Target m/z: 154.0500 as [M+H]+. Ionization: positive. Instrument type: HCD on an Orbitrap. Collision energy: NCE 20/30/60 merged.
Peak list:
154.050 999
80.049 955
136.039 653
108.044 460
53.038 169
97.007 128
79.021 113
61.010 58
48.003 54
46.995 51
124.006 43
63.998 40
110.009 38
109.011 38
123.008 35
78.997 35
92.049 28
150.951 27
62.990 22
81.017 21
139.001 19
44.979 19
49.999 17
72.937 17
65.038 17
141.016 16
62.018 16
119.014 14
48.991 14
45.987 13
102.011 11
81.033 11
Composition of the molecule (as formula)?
C7H7NO3
Which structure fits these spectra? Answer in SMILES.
c1c(N)ccc(O)c1C(=O)O
Name:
5-Aminosalicylic acid
